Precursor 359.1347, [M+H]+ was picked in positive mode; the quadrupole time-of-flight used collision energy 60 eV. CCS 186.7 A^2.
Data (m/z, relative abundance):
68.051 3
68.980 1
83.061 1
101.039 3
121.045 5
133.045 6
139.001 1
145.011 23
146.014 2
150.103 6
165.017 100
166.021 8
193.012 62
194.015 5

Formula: C18H19FN4OS
Fragments: 193.012 C10H6FOS+, 165.017 C9H6FS+, 145.011 C9H5S+
Smiles: CCc1nc2n(n1)CCCC2NC(=O)c1sc2cccc(F)c2c1C
